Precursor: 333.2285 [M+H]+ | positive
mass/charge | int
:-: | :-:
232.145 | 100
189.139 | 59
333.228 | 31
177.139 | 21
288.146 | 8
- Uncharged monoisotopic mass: 332.2212
- Possible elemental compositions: C18H28N4O2 (0.0 ppm), C13H28F4N4O (+3.9 ppm), C17H32O6 (+4.0 ppm), C11H25FN10O (+4.6 ppm); 9 CHNOPSFCl formulas within 5 ppm
- Determine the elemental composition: C18H28N4O2
- Assigned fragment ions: 232.145 C13H18N3O+, 189.139 C12H17N2+, 177.139 C11H17N2+
- Candidate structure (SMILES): N1(C(=O)NCc2ccc(N3CCC(C)CC3)nc2)CCC(O)CC1
- Instrument: Orbitrap ID-X
- CE: NCE 30
